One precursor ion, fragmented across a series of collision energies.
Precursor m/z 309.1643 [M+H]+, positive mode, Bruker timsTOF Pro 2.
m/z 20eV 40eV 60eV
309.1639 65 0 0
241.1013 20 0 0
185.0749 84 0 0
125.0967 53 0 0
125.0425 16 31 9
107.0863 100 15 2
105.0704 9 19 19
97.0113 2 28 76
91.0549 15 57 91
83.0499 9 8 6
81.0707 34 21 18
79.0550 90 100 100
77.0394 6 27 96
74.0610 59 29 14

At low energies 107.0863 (C8H11+) dominates the spectrum; 79.0550 (C6H7+) does so at high energies.
formula	C16H24N2O2S
smiles	CC(CNC(=O)NC1CCOC(C2CC2)C1)c1ccsc1
